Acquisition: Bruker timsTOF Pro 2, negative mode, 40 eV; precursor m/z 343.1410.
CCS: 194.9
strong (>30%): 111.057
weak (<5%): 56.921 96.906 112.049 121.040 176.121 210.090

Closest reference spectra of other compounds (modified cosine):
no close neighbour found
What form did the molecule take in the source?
[M-H]-
Give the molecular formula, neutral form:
C17H20N4O4
Which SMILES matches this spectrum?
CC(C)c1nc(C2(NC(=O)c3cccc(C(=O)O)n3)CCCC2)no1
